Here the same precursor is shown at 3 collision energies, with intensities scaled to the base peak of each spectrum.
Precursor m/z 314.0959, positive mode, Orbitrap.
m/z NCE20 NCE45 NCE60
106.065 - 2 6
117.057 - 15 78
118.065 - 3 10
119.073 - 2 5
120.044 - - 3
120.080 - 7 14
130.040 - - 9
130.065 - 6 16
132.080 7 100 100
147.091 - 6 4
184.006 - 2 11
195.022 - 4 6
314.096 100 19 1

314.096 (C16H16N3O2S+) dominates at low energy and 132.080 (C9H10N+) at high energy.
Adduct	[M+H]+
Formula	C16H15N3O2S
Smiles	O=S1(=O)N=C(N2CCC(c3ccccn3)C2)c2ccccc21
